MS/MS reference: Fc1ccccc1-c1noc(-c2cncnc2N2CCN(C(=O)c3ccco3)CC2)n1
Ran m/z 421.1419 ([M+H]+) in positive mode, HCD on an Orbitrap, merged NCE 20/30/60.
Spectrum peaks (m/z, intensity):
Tall [>30%]	95.0125 [C5H3O2+]	421.1419 [C21H18FN6O3+]
Medium [5-30%]	285.0985	138.0548 [C7H8NO2+]	164.0705 [C9H10NO2+]	173.0821 [C9H9N4+]	267.0877
Short [<5%]	175.0614	189.0770 [C9H9N4O+]	148.0503	217.0721	190.0848 [C9H10N4O+]
